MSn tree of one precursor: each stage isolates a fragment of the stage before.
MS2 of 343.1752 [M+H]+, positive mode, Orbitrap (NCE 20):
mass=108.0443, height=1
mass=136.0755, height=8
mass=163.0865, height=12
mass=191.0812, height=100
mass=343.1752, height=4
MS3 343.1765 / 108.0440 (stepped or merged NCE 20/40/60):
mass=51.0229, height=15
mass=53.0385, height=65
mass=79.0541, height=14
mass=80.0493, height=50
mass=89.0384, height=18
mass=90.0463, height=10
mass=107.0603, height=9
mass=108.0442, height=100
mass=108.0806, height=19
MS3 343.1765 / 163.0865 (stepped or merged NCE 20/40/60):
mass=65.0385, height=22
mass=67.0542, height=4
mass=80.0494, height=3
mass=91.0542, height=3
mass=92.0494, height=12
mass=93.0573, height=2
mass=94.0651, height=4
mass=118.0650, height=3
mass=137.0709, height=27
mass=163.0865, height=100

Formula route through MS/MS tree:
C18H23N4O3+, minus C12H17N3O2 gives C6H6NO+
C18H23N4O3+, minus C9H12N2O2 gives C9H11N2O+
1. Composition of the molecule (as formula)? C18H22N4O3
2. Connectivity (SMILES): CCOc1ccc(CNC(=O)C(C)n2nc3c(cc2=O)CCC3)cn1
